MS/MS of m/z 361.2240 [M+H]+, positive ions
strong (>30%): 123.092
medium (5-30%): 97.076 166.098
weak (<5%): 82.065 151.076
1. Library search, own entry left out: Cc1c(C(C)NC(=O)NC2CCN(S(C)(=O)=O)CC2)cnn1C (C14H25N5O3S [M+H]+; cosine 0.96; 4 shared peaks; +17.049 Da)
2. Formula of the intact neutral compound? C19H28N4O3
3. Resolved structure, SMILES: COc1ccc(CCCNC(=O)NC(C)c2cnn(C)c2C)cc1OC
4. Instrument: Bruker timsTOF Pro 2
5. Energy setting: 40 eV
6. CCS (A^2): 176.5
